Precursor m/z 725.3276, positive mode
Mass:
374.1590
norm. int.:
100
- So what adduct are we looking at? [2M+Na]+
- Deduce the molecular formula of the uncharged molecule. C19H21N5O2
- Main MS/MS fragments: 374.1590 C19H21N5NaO2+
- MS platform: Bruker timsTOF Pro 2
- Collision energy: 20/40/60 eV combined
- Collision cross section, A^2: 273.7
